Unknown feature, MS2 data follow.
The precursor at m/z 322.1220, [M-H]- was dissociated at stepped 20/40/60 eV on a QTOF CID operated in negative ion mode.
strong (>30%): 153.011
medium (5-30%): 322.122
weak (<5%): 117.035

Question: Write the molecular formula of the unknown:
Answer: C17H22ClNO3
Question: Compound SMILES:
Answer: CC1CC(CCNC(=O)C2COc3ccc(Cl)cc32)CCO1
